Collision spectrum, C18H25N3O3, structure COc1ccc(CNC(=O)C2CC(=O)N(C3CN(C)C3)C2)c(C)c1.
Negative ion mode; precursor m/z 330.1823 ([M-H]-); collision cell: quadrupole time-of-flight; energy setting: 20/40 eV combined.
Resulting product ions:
**abundant (30-100%)** 232.0976, 330.1812
**less abundant (5-30%)** 98.0258, 196.1170
CCS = 189.4
